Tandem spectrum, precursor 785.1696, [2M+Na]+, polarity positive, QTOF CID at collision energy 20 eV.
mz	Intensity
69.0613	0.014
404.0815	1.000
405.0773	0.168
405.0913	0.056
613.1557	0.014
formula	C18H15N5O3S
